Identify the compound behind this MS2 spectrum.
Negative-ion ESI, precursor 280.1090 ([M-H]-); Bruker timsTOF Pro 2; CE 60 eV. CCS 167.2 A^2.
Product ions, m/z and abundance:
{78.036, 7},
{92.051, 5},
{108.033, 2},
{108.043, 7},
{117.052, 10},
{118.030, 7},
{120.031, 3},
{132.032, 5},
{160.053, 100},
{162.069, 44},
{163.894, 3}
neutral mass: 281.1164
precursor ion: C16H14N3O2-
fragments: 132.032 C7H4N2O-, 118.030 C7H4NO-
formula: C16H15N3O2
rdbe: 11
groups: amide; benzene ring; furan; pyrimidine
smiles: Cc1ccccc1C(=O)Nc1ncnc2oc(C)c(C)c12
